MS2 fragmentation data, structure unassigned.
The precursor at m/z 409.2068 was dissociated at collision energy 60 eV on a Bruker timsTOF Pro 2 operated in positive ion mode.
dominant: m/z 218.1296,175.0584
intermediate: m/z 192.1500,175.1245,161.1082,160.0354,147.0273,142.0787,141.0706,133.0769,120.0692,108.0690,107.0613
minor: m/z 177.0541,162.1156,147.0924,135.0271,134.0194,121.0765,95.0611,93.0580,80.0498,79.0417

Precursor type [M+H]+; M(neutral) = 409.2068 - 1.0073 = 408.1995 Da.
Candidate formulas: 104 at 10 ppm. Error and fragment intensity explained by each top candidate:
C20H29FN4O2S 0.0 ppm, 100%
C23H28N4OS +2.8 ppm, 99%
C17H30F2N4O3S -2.8 ppm, 100%
C15H24N10O4 +3.2 ppm, 100%
C19H28N4O6 -3.3 ppm, 100%
Both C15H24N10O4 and C23H28N4OS rationalize the MS/MS pattern to the same extent, and the correct formula is C23H28N4OS (+2.8 ppm, RDBE 12).
Product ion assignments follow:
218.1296 C12H16N3O+, loss of C11H13NS
192.1500 C11H18N3+, loss of C12H11NOS
175.0584 C11H11S+, loss of C12H18N4O
160.0354 C10H8S+, loss of C13H21N4O
147.0273 C9H7S+, loss of C14H22N4O
120.0692 C7H8N2+, loss of C16H21N2OS
108.0690 C6H8N2+, loss of C17H21N2OS
Substructure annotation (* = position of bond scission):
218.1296 *C(=O)NCC1CCN(c2ccncc2)CC1
192.1500 *NCC1CCN(c2ccncc2)CC1
175.0584 *C(C)c1sc2ccccc2c1C
147.0273 *c1sc2ccccc2c1C
Best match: Cc1c(C(C)NC(=O)NCC2CCN(c3ccncc3)CC2)sc2ccccc12 [C23H28N4OS]
